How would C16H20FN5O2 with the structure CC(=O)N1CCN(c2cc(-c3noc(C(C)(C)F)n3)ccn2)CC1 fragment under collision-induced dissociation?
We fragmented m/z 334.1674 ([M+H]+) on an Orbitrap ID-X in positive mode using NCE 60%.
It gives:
mz[43.018]=80  mz[44.049]=85  mz[61.045]=43  mz[70.065]=102  mz[86.060]=129  mz[120.056]=24  mz[136.050]=24  mz[146.071]=1000  mz[161.082]=260  mz[162.066]=757  mz[172.087]=57  mz[188.082]=51  mz[213.113]=30  mz[223.099]=44  mz[229.108]=354  mz[249.114]=661
